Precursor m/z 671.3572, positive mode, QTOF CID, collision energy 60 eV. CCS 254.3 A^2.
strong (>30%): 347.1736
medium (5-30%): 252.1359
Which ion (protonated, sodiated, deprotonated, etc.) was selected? [2M+Na]+
What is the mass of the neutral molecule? 324.1838
Neutral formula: C20H24N2O2
For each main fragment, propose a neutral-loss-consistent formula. 347.1736 C20H24N2NaO2+, 252.1359 C15H19NNaO+
Functional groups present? amide, benzene ring, pyridine, piperidine
Which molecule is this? 1-[3-(3-methyl-3-phenylpiperidin-1-yl)-3-oxopropyl]-1,2-dihydropyridin-2-one
SMILES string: CC1(c2ccccc2)CCCN(C(=O)CCn2ccccc2=O)C1
